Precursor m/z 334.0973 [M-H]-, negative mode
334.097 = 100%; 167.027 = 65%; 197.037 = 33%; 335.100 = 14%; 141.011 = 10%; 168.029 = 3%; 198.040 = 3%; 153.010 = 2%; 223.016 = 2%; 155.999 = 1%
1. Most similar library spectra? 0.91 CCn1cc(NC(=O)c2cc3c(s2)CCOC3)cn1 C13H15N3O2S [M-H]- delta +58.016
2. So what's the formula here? C16H18ClN3O3
3. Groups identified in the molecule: amide; benzene ring; pyrazole; aryl chloride
4. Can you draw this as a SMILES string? Cc1cc(NC(=O)Cc2cc(Cl)c3c(c2)OCCCO3)n(C)n1
5. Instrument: Bruker timsTOF Pro 2
6. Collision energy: 20 eV
7. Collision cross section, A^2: 185.4
